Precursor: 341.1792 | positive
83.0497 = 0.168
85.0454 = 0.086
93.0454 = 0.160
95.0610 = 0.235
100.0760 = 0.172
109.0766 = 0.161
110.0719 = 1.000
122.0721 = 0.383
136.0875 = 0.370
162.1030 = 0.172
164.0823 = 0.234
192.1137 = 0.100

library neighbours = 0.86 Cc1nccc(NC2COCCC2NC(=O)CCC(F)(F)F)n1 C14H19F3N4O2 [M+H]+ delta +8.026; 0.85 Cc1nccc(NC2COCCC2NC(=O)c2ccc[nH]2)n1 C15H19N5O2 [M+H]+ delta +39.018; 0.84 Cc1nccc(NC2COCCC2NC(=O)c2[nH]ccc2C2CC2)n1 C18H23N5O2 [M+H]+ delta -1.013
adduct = [M+H]+
candidate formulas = C11H28N6O2S2 (+1.2 ppm), C16H22F2N4O2 (+2.5 ppm), C11H25FN6O3S (+7.7 ppm), C11H20F4N8 (-8.2 ppm), C18H25FO5 (+9.8 ppm); 41 CHNOPSFCl formulas within 10 ppm
formula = C16H22F2N4O2
fragments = 192.1137 C10H14N3O+, 164.0823 C8H10N3O+, 162.1030 C9H12N3+, 109.0766 C6H9N2+, 100.0760 C5H10NO+, 85.0454 C5H6F+, 83.0497 C5H7O+
smiles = Cc1nccc(NC2COCCC2NC(=O)CC2CC(F)(F)C2)n1
name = 2-(3,3-difluorocyclobutyl)-N-[(3S,4S)-3-[(2-methylpyrimidin-4-yl)amino]oxan-4-yl]acetamide
instrument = Bruker timsTOF Pro 2
collision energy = 60 eV
ccs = 180.6
